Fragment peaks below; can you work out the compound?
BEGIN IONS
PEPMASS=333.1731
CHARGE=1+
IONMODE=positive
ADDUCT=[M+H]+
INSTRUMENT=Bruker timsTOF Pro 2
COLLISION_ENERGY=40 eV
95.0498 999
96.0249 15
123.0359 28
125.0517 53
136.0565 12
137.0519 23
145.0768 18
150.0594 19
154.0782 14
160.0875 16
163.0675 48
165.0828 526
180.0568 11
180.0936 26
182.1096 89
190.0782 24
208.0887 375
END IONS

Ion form [M+H]+; neutral M computed as 333.1731 - 1.0073 = 332.1658.
With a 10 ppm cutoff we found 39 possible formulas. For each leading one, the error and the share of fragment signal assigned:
C14H22F2N4O3 -0.5 ppm, 79%
C17H21FN4O2 +2.9 ppm, 100%
C10H18F2N10O +7.6 ppm, 99%
C12H24N6O3S +8.3 ppm, 91%
Fragments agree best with C17H21FN4O2, which has 9 rings plus double bonds and a +2.9 ppm error.
Working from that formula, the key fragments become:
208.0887 C10H11FN3O+, loss of C7H11NO
182.1096 C9H13FN3+, loss of C8H9NO2
165.0828 C9H10FN2+, loss of C8H12N2O2
163.0675 C9H8FN2+, loss of C8H14N2O2
125.0517 C6H6FN2+, loss of C11H16N2O2
Cleavage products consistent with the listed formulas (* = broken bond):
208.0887 *C(=O)NC1CCN(c2ncccc2F)C1
182.1096 *NC1CCN(c2ncccc2F)C1
165.0828 *C1CCN(c2ncccc2F)C1
163.0675 *C1CCN(c2ncccc2F)C1
The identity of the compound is Cc1ccc(CN(C)C(=O)NC2CCN(c3ncccc3F)C2)o1, formula C17H21FN4O2.
Because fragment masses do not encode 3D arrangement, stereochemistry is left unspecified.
